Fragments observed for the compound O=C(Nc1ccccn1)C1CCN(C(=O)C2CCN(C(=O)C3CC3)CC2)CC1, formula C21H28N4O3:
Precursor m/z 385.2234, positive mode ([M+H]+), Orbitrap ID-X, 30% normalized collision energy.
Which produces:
[95.0599:0.22]; [112.0752:1.00]; [135.0437:0.11]; [152.1061:0.30]; [152.1179:0.28]; [180.1014:0.93]; [188.1178:0.06]; [206.1280:0.37]; [291.1714:0.07]; [317.1967:0.34]; [385.2228:0.22]
